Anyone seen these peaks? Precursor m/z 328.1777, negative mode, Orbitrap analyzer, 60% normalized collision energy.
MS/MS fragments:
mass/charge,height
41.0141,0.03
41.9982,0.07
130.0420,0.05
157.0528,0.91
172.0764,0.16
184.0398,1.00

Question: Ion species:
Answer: [M-H]-
Question: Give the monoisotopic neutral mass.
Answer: 329.1852
Question: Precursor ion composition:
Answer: C17H22N5O2-
Question: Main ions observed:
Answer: 184.0398 C11H6NO2-; 172.0764 C11H10NO-; 41.9982 CNO-; 41.0141 CHN2-
Question: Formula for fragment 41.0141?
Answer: CHN2-
Question: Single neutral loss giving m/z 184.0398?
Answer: C6H16N4
Question: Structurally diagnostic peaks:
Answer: 41.9982 = cyanate
Question: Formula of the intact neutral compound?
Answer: C17H23N5O2
Question: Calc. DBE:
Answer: 9
Question: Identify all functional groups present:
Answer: amide, methoxy, primary amine, guanidine, benzene ring
Question: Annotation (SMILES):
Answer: c1c(NC(=O)C(N)CCCN=C(N)N)cc2ccccc2c1OC
Question: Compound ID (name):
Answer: H-Arg-4MbetaNA
